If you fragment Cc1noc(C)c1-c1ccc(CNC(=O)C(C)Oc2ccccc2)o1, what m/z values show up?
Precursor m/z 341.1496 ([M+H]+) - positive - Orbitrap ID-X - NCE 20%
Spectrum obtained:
(72.0804 34) (121.0644 454)(C8H9O+) (134.0594 22)(C8H8NO+) (176.0704 1000)(C10H10NO2+) (193.0971 822)(C10H13N2O2+) (219.1128 77)(C12H15N2O2+) (341.1489 127)(C19H21N2O4+)
